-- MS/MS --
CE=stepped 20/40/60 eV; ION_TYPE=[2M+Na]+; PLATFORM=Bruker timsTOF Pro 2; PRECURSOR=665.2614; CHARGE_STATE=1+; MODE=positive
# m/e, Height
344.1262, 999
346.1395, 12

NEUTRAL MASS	321.1365
FORMULA	C20H19NO3
